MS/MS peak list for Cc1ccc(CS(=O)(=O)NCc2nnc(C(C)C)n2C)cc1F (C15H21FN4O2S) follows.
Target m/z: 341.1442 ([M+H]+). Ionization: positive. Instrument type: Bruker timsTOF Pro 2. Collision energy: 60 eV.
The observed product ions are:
|M/Z|height|annotation|
|:---|:---|:---|
|153.1148|28||
|139.0989|58||
|138.1038|5||
|126.1037|33|C6H12N3+|
|126.0912|10||
|124.0882|8||
|123.0614|100|C8H8F+|
|112.0878|9|C5H10N3+|
|111.0797|15||
|111.0675|26||
|110.0723|30||
|103.0549|39||
|97.0643|7||
|97.0457|7|C6H6F+|
|84.0561|7|C3H6N3+|
|77.0390|33|C6H5+|
Collision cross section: 176.8
